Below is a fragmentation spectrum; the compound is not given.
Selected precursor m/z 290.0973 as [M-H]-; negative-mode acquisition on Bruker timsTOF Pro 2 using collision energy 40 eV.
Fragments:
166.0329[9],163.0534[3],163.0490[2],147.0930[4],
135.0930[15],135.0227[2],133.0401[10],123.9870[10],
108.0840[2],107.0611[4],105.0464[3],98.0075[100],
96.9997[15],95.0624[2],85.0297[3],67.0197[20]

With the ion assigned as [M-H]-, the free molecule has mass 290.0973 + 1.0073 = 291.1046.
Candidates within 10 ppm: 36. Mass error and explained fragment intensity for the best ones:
C14H17N3O2S +1.5 ppm, 98%
C11H18FN3O3S -2.5 ppm, 100%
C12H22NO3PS -4.2 ppm, 92%
C9H18ClN7S +4.4 ppm, 86%
C13H22ClNO2S -4.8 ppm, 81%
Candidate C14H17N3O2S preferred (+1.5 ppm, RDBE 8); candidates such as C11H18FN3O3S achieve the same coverage only with more heteroatom kinds.
Key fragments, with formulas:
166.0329 C8H8NOS-, loss of C6H8N2O
147.0930 C9H11N2-, loss of C5H5NO2S
135.0930 C8H11N2-, loss of C6H5NO2S
133.0401 C7H5N2O-, loss of C7H11NOS
123.9870 C5H2NOS-, loss of C9H14N2O
107.0611 C6H7N2-, loss of C8H9NO2S
98.0075 C4H4NS-, loss of C10H12N2O2
96.9997 C4H3NS-, loss of C10H13N2O2
67.0197 C4H3O-, loss of C10H13N3OS
Give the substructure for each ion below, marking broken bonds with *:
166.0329 *CCC(*)C(=O)Nc1ccsc1
133.0401 *C1CCOC1c1cnn(*)c1
123.9870 *C(=O)Nc1ccsc1
107.0611 *C(*)c1cnn(CC)c1
Record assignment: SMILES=c1c(C2OCCC2C(=O)Nc2ccsc2)cnn1CC; formula=C14H17N3O2S
Record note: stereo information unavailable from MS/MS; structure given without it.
